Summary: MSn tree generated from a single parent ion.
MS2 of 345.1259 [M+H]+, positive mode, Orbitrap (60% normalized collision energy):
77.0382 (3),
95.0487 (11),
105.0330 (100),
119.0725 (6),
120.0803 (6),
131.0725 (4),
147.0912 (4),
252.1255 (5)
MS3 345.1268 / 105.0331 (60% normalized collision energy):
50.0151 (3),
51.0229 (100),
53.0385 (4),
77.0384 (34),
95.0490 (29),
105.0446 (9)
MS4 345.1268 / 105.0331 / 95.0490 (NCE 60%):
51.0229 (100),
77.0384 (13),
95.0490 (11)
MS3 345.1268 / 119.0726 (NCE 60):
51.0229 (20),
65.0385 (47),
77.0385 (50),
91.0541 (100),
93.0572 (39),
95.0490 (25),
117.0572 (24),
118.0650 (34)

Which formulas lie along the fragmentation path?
C18H21N2O3S+, minus C11H16N2O2S gives C7H5O+
C18H21N2O3S+, minus C10H12NO3S gives C8H9N+
formula: C18H20N2O3S
smiles: CCS(=O)(=O)Nc1ccc2c(c1)CN(C(=O)c1ccccc1)CC2
